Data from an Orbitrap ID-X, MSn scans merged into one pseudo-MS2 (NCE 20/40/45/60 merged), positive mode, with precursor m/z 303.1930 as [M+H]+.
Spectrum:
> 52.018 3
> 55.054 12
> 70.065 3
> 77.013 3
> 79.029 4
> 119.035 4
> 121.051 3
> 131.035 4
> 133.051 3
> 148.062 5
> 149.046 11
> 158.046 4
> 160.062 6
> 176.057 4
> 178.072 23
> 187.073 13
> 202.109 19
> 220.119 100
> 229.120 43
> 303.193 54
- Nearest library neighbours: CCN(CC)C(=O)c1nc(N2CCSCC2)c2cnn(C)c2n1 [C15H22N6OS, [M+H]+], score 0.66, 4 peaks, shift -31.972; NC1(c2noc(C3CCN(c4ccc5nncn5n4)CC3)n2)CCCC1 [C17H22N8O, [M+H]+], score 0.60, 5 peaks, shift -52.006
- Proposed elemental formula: C15H22N6O
- Formula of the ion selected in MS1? C15H23N6O+
- Formula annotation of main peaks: 229.120 C11H13N6+, 220.119 C10H14N5O+, 202.109 C10H12N5+, 187.073 C8H7N6+, 178.072 C7H8N5O+, 160.062 C7H6N5+, 148.062 C6H6N5+, 55.054 C4H7+
- From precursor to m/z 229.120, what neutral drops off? C4H10O
- Which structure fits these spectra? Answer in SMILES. C1CCN(c2nc(C(=O)NCC(C)C)nc3c2cnn3C)C1
